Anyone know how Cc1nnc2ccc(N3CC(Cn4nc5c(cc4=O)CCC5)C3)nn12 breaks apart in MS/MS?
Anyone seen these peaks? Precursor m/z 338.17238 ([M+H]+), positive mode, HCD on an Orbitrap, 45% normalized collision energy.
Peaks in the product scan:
- short: 135.06644 [C6H7N4+]; 177.10229 [C10H13N2O+]; 188.09308 [C9H10N5+]; 189.10222 [C11H13N2O+]; 338.17194 [C17H20N7O+]
- medium: 136.07562; 150.07738 [C6H8N5+]; 160.07565 [C10H10NO+]; 190.10873 [C9H12N5+]; 202.10884 [C10H12N5+]; 215.10420
- tall: 162.07733 [C7H8N5+]
